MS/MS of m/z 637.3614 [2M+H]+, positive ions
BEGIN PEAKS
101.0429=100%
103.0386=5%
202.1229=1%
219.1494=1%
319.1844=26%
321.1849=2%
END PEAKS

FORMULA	C18H26N2OS
PRECURSOR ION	C36H53N4O2S2+
SMILES	c1cc(CNC2CCCSC2)ccc1C(=O)N1CCCCC1
INSTRUMENT	Bruker timsTOF Pro 2
COLLISION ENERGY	40 eV
CCS	253.5
